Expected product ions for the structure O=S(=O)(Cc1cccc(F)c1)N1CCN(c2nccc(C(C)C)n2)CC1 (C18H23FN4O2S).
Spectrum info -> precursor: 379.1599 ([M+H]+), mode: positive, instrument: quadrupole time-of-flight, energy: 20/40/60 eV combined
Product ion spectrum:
83.0301 64
109.0459 835 C7H6F+
123.0805 38
138.1038 303
149.0958 21
150.1036 31
164.1196 132
205.1462 118
315.1989 97
379.1606 999 C18H24FN4O2S+
